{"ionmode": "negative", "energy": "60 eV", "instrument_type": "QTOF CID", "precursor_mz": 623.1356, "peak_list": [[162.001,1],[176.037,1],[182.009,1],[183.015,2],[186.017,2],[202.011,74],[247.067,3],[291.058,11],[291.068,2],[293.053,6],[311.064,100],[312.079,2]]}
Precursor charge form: [2M-H]-. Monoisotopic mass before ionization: 312.0722. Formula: C14H11F3N2O3. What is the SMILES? Cn1ccc(C(=O)Nc2cc(C(F)(F)F)ccc2O)cc1=O. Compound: N-[2-hydroxy-5-(trifluoromethyl)phenyl]-1-methyl-2-oxo-1,2-dihydropyridine-4-carboxamide.
